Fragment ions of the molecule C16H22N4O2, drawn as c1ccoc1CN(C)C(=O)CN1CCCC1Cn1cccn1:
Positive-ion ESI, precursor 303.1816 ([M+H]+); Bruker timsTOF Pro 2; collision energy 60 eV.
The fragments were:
68.0497|4 / 69.0698|5 / 79.0540|3 / 80.0495|4 / 81.0334|46 / 84.0809|4 / 94.0652|7 / 96.0811|100
